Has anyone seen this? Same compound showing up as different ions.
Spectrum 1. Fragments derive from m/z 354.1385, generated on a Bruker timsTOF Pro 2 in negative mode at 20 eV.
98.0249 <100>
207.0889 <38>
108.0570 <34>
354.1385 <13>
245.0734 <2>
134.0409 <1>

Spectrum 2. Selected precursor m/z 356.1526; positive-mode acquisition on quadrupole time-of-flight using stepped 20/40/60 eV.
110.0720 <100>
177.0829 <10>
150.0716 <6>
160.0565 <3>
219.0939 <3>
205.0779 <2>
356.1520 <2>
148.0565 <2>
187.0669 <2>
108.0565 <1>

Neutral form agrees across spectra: 355.1458 from 354.1385 as [M-H]-; 355.1453 from 356.1526 as [M+H]+.
1. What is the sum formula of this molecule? C18H18FN5O2
2. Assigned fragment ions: from the [M-H]- precursor, 207.0889 C9H11N4O2-, 108.0570 C5H6N3-, 98.0249 C4H4NO2-
3. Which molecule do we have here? N-[3-(6-fluoro-1H-indol-3-yl)-1-oxo-1-{1H,2H,3H-pyrazolo[1,5-a]imidazol-1-yl}propan-2-yl]acetamide
4. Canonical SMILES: CC(=O)NC(Cc1c[nH]c2cc(F)ccc12)C(=O)N1CCn2nccc21
